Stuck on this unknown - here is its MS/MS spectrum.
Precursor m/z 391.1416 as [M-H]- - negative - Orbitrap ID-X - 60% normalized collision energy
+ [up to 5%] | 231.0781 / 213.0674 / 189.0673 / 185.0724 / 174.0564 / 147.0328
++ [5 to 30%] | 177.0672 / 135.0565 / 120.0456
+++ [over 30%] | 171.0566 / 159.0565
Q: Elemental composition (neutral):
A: C21H20N4O4
Q: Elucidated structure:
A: CN1C(=O)COc2cc(NC(=O)CCCc3nc(=O)c4ccccc4[nH]3)ccc21
